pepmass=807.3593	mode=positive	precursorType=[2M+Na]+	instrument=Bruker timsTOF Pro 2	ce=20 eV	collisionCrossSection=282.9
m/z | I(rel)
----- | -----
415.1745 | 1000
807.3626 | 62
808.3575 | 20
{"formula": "C22H24N4O3", "precursor_ion": "C44H48N8NaO6+", "fragments": "415.1745 C22H24N4NaO3+", "rdbe": "13"}
